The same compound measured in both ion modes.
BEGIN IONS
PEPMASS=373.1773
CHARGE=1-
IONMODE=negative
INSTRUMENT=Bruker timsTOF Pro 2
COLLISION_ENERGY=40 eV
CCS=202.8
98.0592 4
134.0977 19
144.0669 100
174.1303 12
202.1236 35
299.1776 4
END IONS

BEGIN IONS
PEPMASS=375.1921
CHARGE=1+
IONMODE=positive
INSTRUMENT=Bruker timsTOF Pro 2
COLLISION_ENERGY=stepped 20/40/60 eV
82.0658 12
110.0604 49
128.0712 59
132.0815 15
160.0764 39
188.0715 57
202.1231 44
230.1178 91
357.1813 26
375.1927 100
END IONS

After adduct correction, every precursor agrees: 374.1846 from 373.1773 as [M-H]-; 374.1848 from 375.1921 as [M+H]+.
Give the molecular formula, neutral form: C20H26N2O5. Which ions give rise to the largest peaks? from the [M+H]+ precursor, 230.1178 C14H16NO2+, 202.1231 C13H16NO+, 188.0715 C11H10NO2+, 128.0712 C6H10NO2+, 110.0604 C6H8NO+. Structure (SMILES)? C(C)(C)c1ccc(N2CCC(C(=O)N3CCOC(CC(=O)O)C3)C2=O)cc1. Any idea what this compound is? 2-(4-{2-oxo-1-[4-(propan-2-yl)phenyl]pyrrolidine-3-carbonyl}morpholin-2-yl)acetic acid.
